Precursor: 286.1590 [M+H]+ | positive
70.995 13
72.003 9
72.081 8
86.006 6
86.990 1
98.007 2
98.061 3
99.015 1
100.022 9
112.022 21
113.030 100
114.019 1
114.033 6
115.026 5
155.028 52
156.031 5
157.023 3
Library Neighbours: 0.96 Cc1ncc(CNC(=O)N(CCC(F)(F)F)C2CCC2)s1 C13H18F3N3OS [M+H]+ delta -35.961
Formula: C13H23N3O2S
Fragments: 155.028 C6H7N2OS+, 113.030 C5H7NS+, 112.022 C5H6NS+
Smiles: Cc1ncc(CNC(=O)N(CC(C)(C)O)C(C)C)s1
Instrument: Bruker timsTOF Pro 2
Collision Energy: 60 eV
Ccs: 171.4
